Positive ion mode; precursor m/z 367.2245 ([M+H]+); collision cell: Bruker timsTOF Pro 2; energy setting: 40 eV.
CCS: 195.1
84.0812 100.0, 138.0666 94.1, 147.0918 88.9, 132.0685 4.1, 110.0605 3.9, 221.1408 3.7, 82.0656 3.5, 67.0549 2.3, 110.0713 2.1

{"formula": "C20H26N6O", "fragments": "221.1408 C11H17N4O+; 147.0918 C9H11N2+; 138.0666 C6H8N3O+; 132.0685 C8H8N2+; 110.0605 C6H8NO+; 84.0812 C5H10N+; 82.0656 C5H8N+", "diagnostic_ions": "84.0812 = tetrahydropyridinium (piperidine type)", "smiles": "CCc1nc2ccccc2n1C1CCN(C(=O)Nc2cn(C)nc2C)CC1", "name": "N-(1,3-dimethyl-1H-pyrazol-4-yl)-4-(2-ethyl-1H-1,3-benzodiazol-1-yl)piperidine-1-carboxamide"}
